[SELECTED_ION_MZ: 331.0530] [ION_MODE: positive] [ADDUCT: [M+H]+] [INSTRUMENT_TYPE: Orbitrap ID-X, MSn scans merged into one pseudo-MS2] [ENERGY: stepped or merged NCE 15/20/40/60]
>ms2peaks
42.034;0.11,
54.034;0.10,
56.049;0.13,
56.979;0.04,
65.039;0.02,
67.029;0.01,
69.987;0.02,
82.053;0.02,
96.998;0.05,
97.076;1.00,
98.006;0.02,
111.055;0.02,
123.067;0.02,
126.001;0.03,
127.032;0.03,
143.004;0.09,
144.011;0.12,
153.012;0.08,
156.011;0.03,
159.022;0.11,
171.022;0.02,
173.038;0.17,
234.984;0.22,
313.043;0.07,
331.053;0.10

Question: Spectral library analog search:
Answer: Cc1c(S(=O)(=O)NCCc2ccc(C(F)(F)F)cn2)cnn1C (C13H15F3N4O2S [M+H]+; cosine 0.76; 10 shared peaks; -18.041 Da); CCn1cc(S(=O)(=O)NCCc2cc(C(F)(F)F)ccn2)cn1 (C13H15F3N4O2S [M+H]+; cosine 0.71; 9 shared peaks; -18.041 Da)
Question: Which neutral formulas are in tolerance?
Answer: C11H14N4O4S2 (+0.2 ppm), C14H11ClN6S (+0.8 ppm), C21H11ClO2 (+2.9 ppm), C8H12F2N4O6S (+3.5 ppm); 54 CHNOPSFCl formulas within 5 ppm
Question: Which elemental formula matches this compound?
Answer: C11H14N4O4S2
Question: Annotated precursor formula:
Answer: C11H15N4O4S2+
Question: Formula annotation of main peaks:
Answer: 234.984 C6H7N2O4S2+, 173.038 C6H9N2O2S+, 159.022 C5H7N2O2S+, 153.012 C6H5N2OS+, 144.011 C5H6NO2S+, 143.004 C5H5NO2S+, 97.076 C5H9N2+, 42.034 C2H4N+
Question: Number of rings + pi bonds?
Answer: 7
Question: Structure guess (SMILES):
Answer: Cc1n[nH]c(C)c1S(=O)(=O)NCCc1nc(C(=O)O)cs1
